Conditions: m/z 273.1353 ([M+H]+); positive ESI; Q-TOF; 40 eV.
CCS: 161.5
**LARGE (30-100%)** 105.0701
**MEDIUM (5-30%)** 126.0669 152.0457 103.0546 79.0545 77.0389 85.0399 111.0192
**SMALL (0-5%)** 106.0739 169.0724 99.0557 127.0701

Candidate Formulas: C11H17FN4O3 (-1.6 ppm), C14H16N4O2 (+2.6 ppm), C10H21FO7 (+3.3 ppm), C14H24OS2 (+4.3 ppm), C13H20O6 (+7.5 ppm); 20 CHNOPSFCl formulas within 10 ppm
Formula: C14H16N4O2
Fragments: 152.0457 C6H6N3O2+, 126.0669 C5H8N3O+, 105.0701 C8H9+
Rdbe: 9
Name: 3-(6-methoxypyrimidin-4-yl)-1-[(1R)-1-phenylethyl]urea
Smiles: COc1cc(NC(=O)NC(C)c2ccccc2)ncn1
